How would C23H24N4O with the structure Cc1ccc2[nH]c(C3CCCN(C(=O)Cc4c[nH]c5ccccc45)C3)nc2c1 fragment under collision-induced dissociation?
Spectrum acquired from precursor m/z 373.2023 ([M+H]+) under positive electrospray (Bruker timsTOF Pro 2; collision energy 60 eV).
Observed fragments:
70.0652:3[C4H8N+] 77.0384:4[C6H5+] 103.0546:6 130.0658:100[C9H8N+] 133.0761:2[C8H9N2+] 145.0768:4[C9H9N2+] 146.0840:6[C9H10N2+] 147.0921:11[C9H11N2+] 158.0609:7[C10H8NO+] 159.0924:23[C10H11N2+] 173.1075:2[C11H13N2+] 183.0913:3[C12H11N2+] 184.0996:4[C12H12N2+] 185.1064:2[C12H13N2+] 187.1238:24[C12H15N2+] 199.1233:6[C13H15N2+]
CCS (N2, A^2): 184.4
